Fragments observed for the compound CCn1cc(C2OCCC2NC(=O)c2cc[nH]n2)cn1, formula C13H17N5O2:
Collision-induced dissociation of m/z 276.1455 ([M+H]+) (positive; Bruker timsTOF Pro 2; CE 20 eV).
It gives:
-----
(258.1355 72) <C13H16N5O+>
(182.1292 19) <C9H16N3O+>
(180.0774 100) <C8H10N3O2+>
(165.1027 45) <C9H13N2O+>
(164.1188 86) <C9H14N3+>
(162.0666 37) <C8H8N3O+>
(147.0920 31) <C9H11N2+>
(95.0246 43) <C4H3N2O+>
-----
